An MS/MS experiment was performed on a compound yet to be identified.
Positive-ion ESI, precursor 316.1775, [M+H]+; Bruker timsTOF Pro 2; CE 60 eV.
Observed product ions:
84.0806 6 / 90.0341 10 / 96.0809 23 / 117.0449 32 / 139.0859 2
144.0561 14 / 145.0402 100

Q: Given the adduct [M+H]+, what is the neutral mass? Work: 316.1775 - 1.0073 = 315.1702 Da.
Within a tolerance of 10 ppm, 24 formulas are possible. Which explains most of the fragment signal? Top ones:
C11H24F3N5S -0.7 ppm, 69%
C8H23ClFN9O +1.3 ppm, 56%
C16H21N5O2 +2.2 ppm, 100%
C11H22ClN9 +4.9 ppm, 75%
We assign C16H21N5O2, which fits the MS/MS peaks best (+2.2 ppm; RDBE = 9).
Interpretation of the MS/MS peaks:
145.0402 C8H5N2O+, loss of C8H17N3O
144.0561 C8H6N3+, loss of C8H16N2O2
117.0449 C7H5N2+, loss of C9H17N3O2
96.0809 C6H10N+, loss of C10H12N4O2
84.0806 C5H10N+, loss of C11H12N4O2; tetrahydropyridinium (piperidine type)
These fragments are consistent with N-{1-[(methylcarbamoyl)methyl]piperidin-4-yl}imidazo[1,2-a]pyridine-2-carboxamide, C16H21N5O2 (CNC(=O)CN1CCC(NC(=O)c2cn3ccccc3n2)CC1).
